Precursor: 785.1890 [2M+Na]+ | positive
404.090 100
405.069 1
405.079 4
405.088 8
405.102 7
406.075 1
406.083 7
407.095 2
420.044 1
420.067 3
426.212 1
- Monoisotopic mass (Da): 381.0995
- Provide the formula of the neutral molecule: C16H19N3O6S
- Assign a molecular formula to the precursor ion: C32H38N6NaO12S2+
- Instrument: Bruker timsTOF Pro 2
- Energy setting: 20 eV
- CCS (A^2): 272.4
